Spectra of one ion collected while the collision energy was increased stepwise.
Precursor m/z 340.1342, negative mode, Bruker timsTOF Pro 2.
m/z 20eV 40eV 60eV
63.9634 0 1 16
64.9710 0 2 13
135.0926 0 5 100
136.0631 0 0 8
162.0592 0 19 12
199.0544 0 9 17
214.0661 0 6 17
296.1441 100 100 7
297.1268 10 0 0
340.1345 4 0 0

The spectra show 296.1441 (C14H22N3O2S-) as the strongest signal at low energy, with 135.0926 (C8H11N2-) taking its place at high energy.
adduct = [M-H]-
fragments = 296.1441 C14H22N3O2S-; 214.0661 C8H12N3O2S-; 199.0544 C8H11N2O2S-; 162.0592 C6H12NO2S-; 135.0926 C8H11N2-; 64.9710 HO2S-; 63.9634 O2S-
formula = C15H23N3O4S
smiles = Cn1nc2c(c1S(=O)(=O)N1CCCCC1CC(=O)O)CCCC2
